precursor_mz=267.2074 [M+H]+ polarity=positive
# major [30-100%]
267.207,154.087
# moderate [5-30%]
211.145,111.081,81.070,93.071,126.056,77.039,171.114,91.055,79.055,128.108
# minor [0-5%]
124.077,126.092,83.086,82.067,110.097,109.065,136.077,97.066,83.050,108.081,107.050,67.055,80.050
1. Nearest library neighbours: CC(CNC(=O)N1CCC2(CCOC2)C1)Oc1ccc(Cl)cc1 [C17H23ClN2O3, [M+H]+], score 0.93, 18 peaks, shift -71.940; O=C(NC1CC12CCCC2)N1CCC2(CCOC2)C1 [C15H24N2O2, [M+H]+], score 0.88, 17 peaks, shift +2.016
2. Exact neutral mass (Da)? 266.1994
3. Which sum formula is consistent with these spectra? C15H26N2O2
4. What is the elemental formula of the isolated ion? C15H27N2O2+
5. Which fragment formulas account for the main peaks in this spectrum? 211.145 C11H19N2O2+, 171.114 C8H15N2O2+, 154.087 C8H12NO2+, 126.056 C6H8NO2+, 111.081 C7H11O+, 93.071 C7H9+, 81.070 C6H9+, 77.039 C6H5+
6. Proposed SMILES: CCC(CC1CC1)NC(=O)N1CCC2(CCOC2)C1
7. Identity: N-(1-cyclopropylbutan-2-yl)-2-oxa-7-azaspiro[4.4]nonane-7-carboxamide
8. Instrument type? Bruker timsTOF Pro 2
9. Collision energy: stepped 20/40/60 eV
10. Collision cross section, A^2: 166.6
